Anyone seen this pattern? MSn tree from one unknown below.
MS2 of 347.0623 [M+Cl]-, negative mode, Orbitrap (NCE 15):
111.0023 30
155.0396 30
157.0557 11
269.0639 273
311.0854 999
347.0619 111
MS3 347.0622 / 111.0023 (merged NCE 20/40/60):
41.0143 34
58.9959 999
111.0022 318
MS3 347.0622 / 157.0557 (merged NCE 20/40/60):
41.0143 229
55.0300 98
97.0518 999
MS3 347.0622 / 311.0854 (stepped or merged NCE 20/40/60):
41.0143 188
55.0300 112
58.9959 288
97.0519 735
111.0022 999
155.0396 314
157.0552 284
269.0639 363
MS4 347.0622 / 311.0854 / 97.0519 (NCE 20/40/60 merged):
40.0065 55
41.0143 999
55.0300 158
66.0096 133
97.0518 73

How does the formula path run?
C10H16ClN8S2-, minus C6H13ClN6S gives C4H3N2S-
C10H16ClN8S2-, minus C5H7ClN4S gives C5H9N4S-
C10H16ClN8S2-, minus ClH gives C10H15N8S2-, minus C7H10N4S2 gives C3H5N4-
Question: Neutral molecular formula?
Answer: C10H16N8S2
Question: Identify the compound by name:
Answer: Tiotidine
Question: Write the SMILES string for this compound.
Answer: CN=C(NC#N)NCCSCc1csc(N=C(N)N)n1
